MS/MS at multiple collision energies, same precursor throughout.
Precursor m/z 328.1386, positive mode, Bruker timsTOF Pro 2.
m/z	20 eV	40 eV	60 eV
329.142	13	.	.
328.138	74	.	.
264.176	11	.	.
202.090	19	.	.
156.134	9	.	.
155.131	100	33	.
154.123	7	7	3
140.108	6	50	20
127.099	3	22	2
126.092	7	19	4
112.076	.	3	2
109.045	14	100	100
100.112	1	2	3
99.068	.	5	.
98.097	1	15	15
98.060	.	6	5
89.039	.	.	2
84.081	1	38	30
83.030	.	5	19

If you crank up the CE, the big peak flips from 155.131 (C9H17NO+) to 109.045 (C7H6F+).
1. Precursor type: [M+H]+
2. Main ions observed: 155.131 C9H17NO+, 140.108 C8H14NO+, 127.099 C7H13NO+, 126.092 C7H12NO+, 109.045 C7H6F+, 98.097 C6H12N+, 84.081 C5H10N+
3. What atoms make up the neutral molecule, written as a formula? C16H22FNO3S
4. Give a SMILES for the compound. CC1CCN(C(=O)C(C)S(=O)(=O)Cc2cccc(F)c2)CC1
5. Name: 2-[(3-fluorophenyl)methanesulfonyl]-1-(4-methylpiperidin-1-yl)propan-1-one
